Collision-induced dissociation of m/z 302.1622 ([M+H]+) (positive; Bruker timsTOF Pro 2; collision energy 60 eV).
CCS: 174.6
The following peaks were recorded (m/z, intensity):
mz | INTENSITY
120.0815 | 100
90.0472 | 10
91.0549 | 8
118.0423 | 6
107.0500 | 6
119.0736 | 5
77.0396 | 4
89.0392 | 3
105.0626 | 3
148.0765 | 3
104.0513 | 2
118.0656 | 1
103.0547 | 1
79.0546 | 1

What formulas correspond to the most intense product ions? 120.0815 C8H10N+, 118.0423 C6H4N3+, 107.0500 C7H7O+, 91.0549 C7H7+, 90.0472 C7H6+
Which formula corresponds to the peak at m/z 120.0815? C8H10N+
What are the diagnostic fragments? 91.0549 = benzyl/tropylium, 77.0396 = phenyl
Which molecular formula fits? C15H19N5O2
SMILES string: CNC(=O)c1ccc(CN2CCOCC2c2nc[nH]n2)cc1
